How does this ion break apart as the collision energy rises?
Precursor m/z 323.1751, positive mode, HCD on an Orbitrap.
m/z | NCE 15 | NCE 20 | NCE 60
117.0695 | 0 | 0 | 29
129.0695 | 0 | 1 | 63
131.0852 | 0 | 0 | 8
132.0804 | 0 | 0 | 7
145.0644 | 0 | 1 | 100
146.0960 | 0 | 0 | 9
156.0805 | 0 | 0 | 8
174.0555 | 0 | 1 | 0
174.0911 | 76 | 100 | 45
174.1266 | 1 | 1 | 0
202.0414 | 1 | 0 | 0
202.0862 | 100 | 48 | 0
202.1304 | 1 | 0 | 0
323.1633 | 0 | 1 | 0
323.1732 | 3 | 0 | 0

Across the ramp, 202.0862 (C12H12NO2+) is the base peak at the low end and 145.0644 (C10H9O+) at the high end.
{"adduct": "[M+H]+", "fragments": "202.0862 C12H12NO2+, 174.0911 C11H12NO+, 145.0644 C10H9O+, 129.0695 C10H9+, 117.0695 C9H9+", "formula": "C20H22N2O2", "smiles": "Cc1ccc(NC(=O)CN2CC(c3ccccc3)CC2=O)cc1C"}
